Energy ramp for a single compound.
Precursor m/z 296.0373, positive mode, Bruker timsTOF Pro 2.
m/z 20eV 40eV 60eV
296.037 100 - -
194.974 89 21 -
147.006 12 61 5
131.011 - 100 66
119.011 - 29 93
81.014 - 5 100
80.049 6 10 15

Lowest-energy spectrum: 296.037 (C11H10F4NO2S+) on top. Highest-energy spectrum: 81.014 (C5H2F+) on top.
Adduct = [M+H-H2O]+
Fragments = 194.974 C6H2F3O2S+, 81.014 C5H2F+, 80.049 C5H6N+
Formula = C11H11F4NO3S
Smiles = O=S(=O)(c1cc(F)c(F)cc1F)N1CC(F)CC1CO
